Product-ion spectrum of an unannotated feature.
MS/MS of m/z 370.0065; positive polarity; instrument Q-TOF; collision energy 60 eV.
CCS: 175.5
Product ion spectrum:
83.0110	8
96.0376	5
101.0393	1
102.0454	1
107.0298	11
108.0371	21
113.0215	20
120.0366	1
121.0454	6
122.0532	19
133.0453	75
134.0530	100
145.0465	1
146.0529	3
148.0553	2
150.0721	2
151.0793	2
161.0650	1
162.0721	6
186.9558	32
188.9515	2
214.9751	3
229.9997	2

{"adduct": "[M+H]+", "neutral_mass": "368.9988", "precursor_ion": "C13H13BrF4NO2+", "fragments": "186.9558 C7H5BrF+; 134.0530 C9H7F+; 133.0453 C9H6F+; 122.0532 C8H7F+; 113.0215 C3H4F3O+; 108.0371 C7H5F+; 107.0298 C4H5F2O+; 83.0110 C2H2F3+", "formula": "C13H12BrF4NO2", "rdbe": "6", "groups": "amide; benzene ring; trifluoromethyl; aryl fluoride; aryl bromide", "smiles": "C(=O)(COCC(F)(F)F)NC1CC1c1ccc(Br)c(F)c1"}
